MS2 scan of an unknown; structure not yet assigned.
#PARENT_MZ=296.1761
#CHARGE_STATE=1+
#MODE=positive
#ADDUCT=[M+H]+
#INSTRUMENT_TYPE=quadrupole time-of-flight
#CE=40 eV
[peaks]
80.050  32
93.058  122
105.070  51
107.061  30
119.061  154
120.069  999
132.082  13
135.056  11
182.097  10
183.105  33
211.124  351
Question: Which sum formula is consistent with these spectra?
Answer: C18H21N3O
Question: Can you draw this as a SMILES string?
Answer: C=CCNC(=O)N(CCc1ccccc1)Cc1ccncc1
